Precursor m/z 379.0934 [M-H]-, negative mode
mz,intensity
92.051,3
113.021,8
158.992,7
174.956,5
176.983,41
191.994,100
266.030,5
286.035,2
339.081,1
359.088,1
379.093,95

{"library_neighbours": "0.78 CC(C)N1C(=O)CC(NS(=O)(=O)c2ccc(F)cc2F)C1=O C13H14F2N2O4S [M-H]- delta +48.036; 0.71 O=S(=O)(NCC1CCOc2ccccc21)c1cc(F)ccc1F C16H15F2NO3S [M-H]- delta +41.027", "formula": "C18H18F2N2O3S", "fragments": "266.030 C12H9FNO3S-, 191.994 C6H4F2NO2S-, 176.983 C6H3F2O2S-, 158.992 C6H4FO2S-, 113.021 C6H3F2-", "groups": "amide; sulfonamide; benzene ring; piperidine; aryl fluoride", "smiles": "O=C(Nc1ccccc1)C1CCN(S(=O)(=O)c2cccc(F)c2F)CC1", "instrument": "Orbitrap ID-X", "collision_energy": "20% (normalized)"}
